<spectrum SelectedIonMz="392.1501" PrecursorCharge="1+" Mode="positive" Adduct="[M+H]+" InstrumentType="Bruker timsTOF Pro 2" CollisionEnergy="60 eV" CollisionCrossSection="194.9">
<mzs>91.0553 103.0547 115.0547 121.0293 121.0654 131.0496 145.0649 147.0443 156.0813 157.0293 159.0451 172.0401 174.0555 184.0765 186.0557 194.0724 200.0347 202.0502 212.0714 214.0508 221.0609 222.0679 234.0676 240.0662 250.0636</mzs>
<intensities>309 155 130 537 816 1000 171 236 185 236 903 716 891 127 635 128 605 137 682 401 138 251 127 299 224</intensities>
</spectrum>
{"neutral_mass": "391.1420", "precursor_ion": "C23H22NO5+", "fragments": "212.0714 C13H10NO2+, 200.0347 C11H6NO3+, 186.0557 C11H8NO2+, 174.0555 C10H8NO2+, 172.0401 C10H6NO2+, 159.0451 C10H7O2+, 131.0496 C9H7O+, 121.0654 C8H9O+", "diagnostic_ions": "91.0553 = benzyl/tropylium", "formula": "C23H21NO5", "rdbe": "14", "groups": "lactam; methoxy; benzene ring", "name": "1-(4-methoxyphenyl)-2-[(oxolan-2-yl)methyl]-1H,2H,3H,9H-chromeno[2,3-c]pyrrole-3,9-dione", "smiles": "COc1ccc(C2c3c(oc4ccccc4c3=O)C(=O)N2CC2CCCO2)cc1"}
